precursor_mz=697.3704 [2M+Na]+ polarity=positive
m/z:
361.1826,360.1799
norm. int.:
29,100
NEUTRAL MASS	337.1903
FORMULA	C19H23N5O
FRAGMENTS	360.1799 C19H23N5NaO+
RDBE	11
INSTRUMENT	Bruker timsTOF Pro 2
COLLISION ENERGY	60 eV
CCS	256.8
